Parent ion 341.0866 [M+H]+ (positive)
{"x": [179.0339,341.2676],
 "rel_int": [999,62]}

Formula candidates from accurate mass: C15H16O9 (-0.3 ppm), C18H19Cl2FO (-1.1 ppm), C19H17ClN2S (-2.3 ppm), C11H15ClF6N2O (+4.7 ppm); 49 CHNOPSFCl formulas within 5 ppm. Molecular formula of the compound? C15H16O9. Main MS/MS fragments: 179.0339 C9H7O4+. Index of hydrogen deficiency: 8. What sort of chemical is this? Phenylpropanoids and polyketides / Coumarins and derivatives. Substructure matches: phenol, alcohol, glycoside, benzene ring. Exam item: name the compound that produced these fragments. Cichoriin. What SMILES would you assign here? O=c1ccc2cc(O)c(OC3OC(CO)C(O)C(O)C3O)cc2o1. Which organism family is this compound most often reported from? Asteraceae. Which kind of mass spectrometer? Orbitrap ID-X. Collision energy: 20% (normalized).
